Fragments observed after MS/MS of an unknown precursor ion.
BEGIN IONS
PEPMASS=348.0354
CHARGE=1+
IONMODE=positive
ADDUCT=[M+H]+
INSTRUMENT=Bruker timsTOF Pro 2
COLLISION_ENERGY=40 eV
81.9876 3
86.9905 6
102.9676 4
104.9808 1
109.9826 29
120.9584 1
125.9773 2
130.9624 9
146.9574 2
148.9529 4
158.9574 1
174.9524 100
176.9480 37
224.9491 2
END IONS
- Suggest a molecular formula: C11H13F4NO3S2
- Structural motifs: amide, thiophene
- Structure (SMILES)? c1(C(=O)N(CCC)CC(F)F)sccc1S(=O)(=O)C(F)F
